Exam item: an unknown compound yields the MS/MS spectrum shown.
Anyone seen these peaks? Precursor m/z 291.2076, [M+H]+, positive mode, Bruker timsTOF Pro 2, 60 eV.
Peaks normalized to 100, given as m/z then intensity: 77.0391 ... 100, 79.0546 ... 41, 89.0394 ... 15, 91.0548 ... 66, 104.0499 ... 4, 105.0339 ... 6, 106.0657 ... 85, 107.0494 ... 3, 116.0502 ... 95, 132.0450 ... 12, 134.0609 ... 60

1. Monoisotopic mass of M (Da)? 290.1994
2. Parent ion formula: C17H27N2O2+
3. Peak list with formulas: 134.0609 C8H8NO+; 132.0450 C8H6NO+; 116.0502 C8H6N+; 106.0657 C7H8N+; 91.0548 C7H7+; 89.0394 C7H5+; 79.0546 C6H7+; 77.0391 C6H5+
4. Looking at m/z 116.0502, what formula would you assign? C8H6N+
5. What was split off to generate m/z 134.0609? C9H19NO
6. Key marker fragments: 105.0339 = benzoyl, 77.0391 = phenyl
7. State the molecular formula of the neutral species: C17H26N2O2
8. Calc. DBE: 6
9. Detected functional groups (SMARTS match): amide; aniline nitrogen; benzene ring
10. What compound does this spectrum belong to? 2-(methylamino)-N-{[2-(propan-2-yl)oxan-3-yl]methyl}benzamide
11. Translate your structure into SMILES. CNc1ccccc1C(=O)NCC1CCCOC1C(C)C
